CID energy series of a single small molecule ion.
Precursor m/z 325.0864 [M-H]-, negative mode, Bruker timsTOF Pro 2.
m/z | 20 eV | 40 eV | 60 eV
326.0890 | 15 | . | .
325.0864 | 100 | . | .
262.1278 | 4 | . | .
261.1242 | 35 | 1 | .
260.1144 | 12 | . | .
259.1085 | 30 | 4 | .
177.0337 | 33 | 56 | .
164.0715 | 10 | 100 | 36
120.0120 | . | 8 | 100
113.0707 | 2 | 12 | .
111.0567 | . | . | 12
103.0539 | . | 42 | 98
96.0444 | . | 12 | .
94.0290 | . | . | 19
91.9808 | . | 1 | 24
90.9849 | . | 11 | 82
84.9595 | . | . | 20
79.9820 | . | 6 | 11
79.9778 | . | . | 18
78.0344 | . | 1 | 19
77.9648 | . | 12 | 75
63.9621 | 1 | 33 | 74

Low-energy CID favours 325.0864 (C14H17N2O5S-), whereas high-energy CID favours 120.0120 (C3H6NO2S-).
{"formula": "C14H18N2O5S", "smiles": "O=C(O)CC(NC(=O)CN1CCCS1(=O)=O)c1ccccc1", "name": "3-[2-(1,1-dioxo-1lambda6,2-thiazolidin-2-yl)acetamido]-3-phenylpropanoic acid"}
